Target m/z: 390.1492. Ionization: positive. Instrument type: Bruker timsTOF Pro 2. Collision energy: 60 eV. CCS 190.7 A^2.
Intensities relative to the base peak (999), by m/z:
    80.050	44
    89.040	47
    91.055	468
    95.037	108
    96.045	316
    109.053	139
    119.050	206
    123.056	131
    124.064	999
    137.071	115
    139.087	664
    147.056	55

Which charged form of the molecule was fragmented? [M+H]+
What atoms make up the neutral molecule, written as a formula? C19H23N3O4S
2D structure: CN(C)c1ncccc1OC1CCN(S(=O)(=O)c2ccc3c(c2)COC3)C1
